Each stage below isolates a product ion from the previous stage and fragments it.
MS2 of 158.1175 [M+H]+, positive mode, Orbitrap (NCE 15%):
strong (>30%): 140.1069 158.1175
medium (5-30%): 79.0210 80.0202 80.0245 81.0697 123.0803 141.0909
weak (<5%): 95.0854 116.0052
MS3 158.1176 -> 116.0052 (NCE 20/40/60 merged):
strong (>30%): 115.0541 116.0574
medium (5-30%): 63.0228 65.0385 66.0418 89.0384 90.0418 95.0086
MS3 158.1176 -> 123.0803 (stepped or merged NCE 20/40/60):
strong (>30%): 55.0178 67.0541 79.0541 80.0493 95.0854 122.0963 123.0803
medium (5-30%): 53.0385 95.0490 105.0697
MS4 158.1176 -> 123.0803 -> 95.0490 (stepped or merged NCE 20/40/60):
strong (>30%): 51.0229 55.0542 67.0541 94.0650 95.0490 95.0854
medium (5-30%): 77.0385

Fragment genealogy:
C8H16NO2+ -(H5NO)-> C8H11O+ -(C2H4)-> C6H7O+
formula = C8H15NO2
smiles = C1CCC(CN)(CC(=O)O)C1
name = Gababutin
